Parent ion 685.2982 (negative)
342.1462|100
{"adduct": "[2M-H]-", "neutral_mass": "343.1532", "formula": "C18H21N3O4", "fragments": "342.1462 C18H20N3O4-", "instrument": "Bruker timsTOF Pro 2", "collision_energy": "20 eV", "ccs": "252.1"}
